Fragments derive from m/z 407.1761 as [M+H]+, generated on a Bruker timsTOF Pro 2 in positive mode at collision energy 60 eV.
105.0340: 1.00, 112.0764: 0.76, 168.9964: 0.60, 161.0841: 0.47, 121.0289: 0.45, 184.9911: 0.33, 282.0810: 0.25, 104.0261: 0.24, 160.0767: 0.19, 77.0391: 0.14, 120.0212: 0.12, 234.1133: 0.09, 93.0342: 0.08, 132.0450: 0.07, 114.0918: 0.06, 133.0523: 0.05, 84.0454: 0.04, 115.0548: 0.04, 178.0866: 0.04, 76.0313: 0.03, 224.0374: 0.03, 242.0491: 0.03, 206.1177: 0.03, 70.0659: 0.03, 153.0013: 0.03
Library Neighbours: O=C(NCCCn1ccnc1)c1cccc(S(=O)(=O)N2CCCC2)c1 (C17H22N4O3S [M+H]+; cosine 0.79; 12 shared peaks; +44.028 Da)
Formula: C19H26N4O4S
Smiles: CC1CN(S(=O)(=O)c2cccc(C(=O)NCCCn3ccnc3)c2)CC(C)O1
